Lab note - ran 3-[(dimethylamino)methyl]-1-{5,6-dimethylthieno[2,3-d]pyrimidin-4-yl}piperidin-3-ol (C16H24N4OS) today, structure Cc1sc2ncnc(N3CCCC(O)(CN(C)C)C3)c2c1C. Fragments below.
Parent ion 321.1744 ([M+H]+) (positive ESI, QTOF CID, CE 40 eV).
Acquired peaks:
mz,intensity,formula
276.1175,348,C14H18N3OS+
258.1064,999,C14H16N3S+
230.0765,67,C12H12N3S+
218.0754,73,C11H12N3S+
192.0598,102,C9H10N3S+
180.0599,108,C8H10N3S+
163.0332,155,C8H7N2S+
96.0812,71,C6H10N+
